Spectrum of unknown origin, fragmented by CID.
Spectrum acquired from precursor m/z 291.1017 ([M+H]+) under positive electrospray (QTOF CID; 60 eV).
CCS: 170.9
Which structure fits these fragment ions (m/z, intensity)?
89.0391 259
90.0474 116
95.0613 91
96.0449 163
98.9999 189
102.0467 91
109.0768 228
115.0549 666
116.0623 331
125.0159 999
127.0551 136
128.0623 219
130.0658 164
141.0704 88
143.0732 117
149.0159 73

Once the [M+H]+ adduct is accounted for, M = 291.1017 - 1.0073 = 290.0944 Da.
Formula: C14H15ClN4O, +3.4 ppm, RDBE 9 (one of 45 candidates at 10 ppm).
Candidate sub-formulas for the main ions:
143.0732 C10H9N+, loss of C4H7ClN3O
130.0658 C9H8N+, loss of C5H8ClN3O
125.0159 C7H6Cl+, loss of C7H10N4O; chlorobenzyl
116.0623 C9H8+, loss of C5H8ClN4O
115.0549 C9H7+, loss of C5H9ClN4O
90.0474 C7H6+, loss of C7H10ClN4O
89.0391 C7H5+, loss of C7H11ClN4O
What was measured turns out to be c1cc(Cl)cc(C2CN(C(=O)c3nnn(C)c3C)C2)c1, i.e. C14H15ClN4O.
